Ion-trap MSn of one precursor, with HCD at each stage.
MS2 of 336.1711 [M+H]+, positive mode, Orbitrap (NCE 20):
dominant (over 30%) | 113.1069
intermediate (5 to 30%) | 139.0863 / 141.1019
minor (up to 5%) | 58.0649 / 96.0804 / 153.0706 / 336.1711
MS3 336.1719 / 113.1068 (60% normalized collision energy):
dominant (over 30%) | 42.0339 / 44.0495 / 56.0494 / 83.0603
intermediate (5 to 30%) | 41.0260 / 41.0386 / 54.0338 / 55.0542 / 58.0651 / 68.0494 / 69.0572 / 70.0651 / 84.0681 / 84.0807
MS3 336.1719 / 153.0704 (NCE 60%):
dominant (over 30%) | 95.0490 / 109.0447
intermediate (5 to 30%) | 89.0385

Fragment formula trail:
C17H23FN3O3+, minus C11H10FNO3 gives C6H13N2+
Question: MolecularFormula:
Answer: C17H22FN3O3
Question: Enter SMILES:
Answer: COc1ccc(CCNC(=O)N2CCN(C3CC3)C(=O)C2)cc1F
